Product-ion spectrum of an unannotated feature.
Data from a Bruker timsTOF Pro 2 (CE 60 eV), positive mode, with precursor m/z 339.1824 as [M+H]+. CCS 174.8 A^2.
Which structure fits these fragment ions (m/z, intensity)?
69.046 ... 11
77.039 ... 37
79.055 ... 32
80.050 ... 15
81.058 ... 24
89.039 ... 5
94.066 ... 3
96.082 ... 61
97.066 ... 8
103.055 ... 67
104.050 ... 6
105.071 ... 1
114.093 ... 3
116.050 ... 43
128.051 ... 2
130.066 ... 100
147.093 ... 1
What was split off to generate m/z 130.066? C10H15N3O2. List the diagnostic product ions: 77.039 = phenyl. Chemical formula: C19H22N4O2. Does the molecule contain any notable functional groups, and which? amide; alcohol; nitrile; benzene ring; imidazole. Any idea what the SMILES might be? N#Cc1ccc(CCC(=O)NC2CC(Cn3ccnc3)CC2O)cc1.
